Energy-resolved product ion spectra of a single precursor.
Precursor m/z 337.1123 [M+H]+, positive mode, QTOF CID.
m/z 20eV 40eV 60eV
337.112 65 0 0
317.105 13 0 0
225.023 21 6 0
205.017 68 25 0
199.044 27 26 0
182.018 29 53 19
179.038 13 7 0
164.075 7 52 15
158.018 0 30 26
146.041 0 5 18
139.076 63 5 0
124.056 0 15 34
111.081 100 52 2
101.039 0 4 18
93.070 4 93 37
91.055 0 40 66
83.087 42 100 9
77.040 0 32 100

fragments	317.105 C17H18ClN2O2+, 225.023 C10H7ClFN2O+, 199.044 C9H9ClFN2+, 179.038 C9H8ClN2+, 111.081 C7H11O+, 93.070 C7H9+, 91.055 C7H7+, 83.087 C6H11+
formula	C17H18ClFN2O2
smiles	C(Cc1c(F)cccc1Cl)c1noc(C23CCCC2OCC3)n1
name	rac-5-[(3aR,6aS)-hexahydro-2H-cyclopenta[b]furan-3a-yl]-3-[2-(2-chloro-6-fluorophenyl)ethyl]-1,2,4-oxadiazole
